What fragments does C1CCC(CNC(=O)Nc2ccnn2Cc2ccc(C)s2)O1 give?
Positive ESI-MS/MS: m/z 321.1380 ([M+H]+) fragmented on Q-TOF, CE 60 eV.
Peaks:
111.027; 100 | 77.040; 10 | 78.048; 10 | 110.036; 3
CCS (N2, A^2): 176.6
